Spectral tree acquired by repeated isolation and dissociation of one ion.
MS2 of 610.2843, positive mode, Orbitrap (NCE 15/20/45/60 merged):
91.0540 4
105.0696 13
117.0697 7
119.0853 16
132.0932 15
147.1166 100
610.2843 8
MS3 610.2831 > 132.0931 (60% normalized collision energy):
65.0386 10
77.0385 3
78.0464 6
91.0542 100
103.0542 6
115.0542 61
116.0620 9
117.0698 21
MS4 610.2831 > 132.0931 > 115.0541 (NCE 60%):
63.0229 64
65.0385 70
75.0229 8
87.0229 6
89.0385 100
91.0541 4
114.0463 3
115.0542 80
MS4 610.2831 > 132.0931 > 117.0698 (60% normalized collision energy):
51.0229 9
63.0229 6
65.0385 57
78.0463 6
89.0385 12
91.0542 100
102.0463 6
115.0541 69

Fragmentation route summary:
C35H40N5O3S+ -(C25H28N5O3S)-> C10H12+ -(CH5)-> C9H7+
C35H40N5O3S+ -(C25H28N5O3S)-> C10H12+ -(CH3)-> C9H9+
Adduct: [M+H]+
Formula: C35H39N5O3S
Smiles: CCn1c(CCCc2ccc(-c3ccc(NS(=O)(=O)c4ccccc4)cn3)cc2)nn(Cc2ccc(C(C)(C)C)cc2)c1=O
